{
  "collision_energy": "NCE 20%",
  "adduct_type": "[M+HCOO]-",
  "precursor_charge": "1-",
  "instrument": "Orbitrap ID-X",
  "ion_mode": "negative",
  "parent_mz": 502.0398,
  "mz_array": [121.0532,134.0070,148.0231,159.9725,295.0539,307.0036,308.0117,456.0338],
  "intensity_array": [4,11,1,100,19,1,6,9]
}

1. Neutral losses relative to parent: CH2O2 (formic acid from the adduct) to 456.0338
2. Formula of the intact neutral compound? C22H17Cl2N3O2S
3. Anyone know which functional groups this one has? urea, benzene ring, thiazole, aryl chloride
4. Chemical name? diflapolin
5. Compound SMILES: Cc1cc(OCc2nc3ccccc3s2)ccc1NC(=O)Nc1ccc(Cl)c(Cl)c1
